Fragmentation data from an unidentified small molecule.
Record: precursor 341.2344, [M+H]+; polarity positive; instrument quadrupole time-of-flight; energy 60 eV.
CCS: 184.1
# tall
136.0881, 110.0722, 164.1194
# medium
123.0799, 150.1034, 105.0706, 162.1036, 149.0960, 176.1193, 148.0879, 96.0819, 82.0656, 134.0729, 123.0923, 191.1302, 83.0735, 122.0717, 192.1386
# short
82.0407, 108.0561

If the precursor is [M+H]+, then M = 341.2344 - 1.0073 = 340.2271 Da.
Formula: C20H28N4O, +2.4 ppm, RDBE 9 (one of 20 candidates at 10 ppm).
Candidate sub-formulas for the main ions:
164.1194 C9H14N3+, loss of C11H15NO
162.1036 C9H12N3+, loss of C11H17NO
150.1034 C8H12N3+, loss of C12H17NO
136.0881 C7H10N3+, loss of C13H19NO
123.0799 C8H11O+, loss of C12H18N4
110.0722 C5H8N3+, loss of C15H21NO
105.0706 C8H9+, loss of C12H20N4O
The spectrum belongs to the C20H28N4O compound Cc1cccc(C)c1OCCN1CCCC(c2nnc3n2CCC3)C1.
